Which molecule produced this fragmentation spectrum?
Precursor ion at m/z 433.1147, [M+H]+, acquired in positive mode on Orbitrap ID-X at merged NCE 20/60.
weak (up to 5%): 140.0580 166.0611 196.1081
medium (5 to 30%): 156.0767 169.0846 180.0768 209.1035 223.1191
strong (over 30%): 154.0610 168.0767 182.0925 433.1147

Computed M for [M+H]+: 433.1147 - 1.0073 = 432.1074
Of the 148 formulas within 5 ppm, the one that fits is C17H19F3N4O4S (-1.1 ppm, RDBE 9).
Main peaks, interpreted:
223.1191 C10H15N4O2+, loss of C7H5F3O2S
209.1035 C9H13N4O2+, loss of C8H7F3O2S
196.1081 C9H14N3O2+, loss of C8H6F3NO2S
182.0925 C8H12N3O2+, loss of C9H8F3NO2S
180.0768 C8H10N3O2+, loss of C9H10F3NO2S
169.0846 C7H11N3O2+, loss of C10H9F3NO2S
168.0767 C7H10N3O2+, loss of C10H10F3NO2S
156.0767 C6H10N3O2+, loss of C11H10F3NO2S
154.0610 C6H8N3O2+, loss of C11H12F3NO2S
Fragments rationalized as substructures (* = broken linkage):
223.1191 *N1CCN(c2cc(OC)nc(OC)n2)CC1
156.0767 *N(*)c1cc(OC)nc(OC)n1
154.0610 *N(*)c1cc(OC)nc(OC)n1
Compound: COc1cc(N2CCN(S(=O)(=O)c3ccc(C(F)(F)F)cc3)CC2)nc(OC)n1; Formula: C17H19F3N4O4S
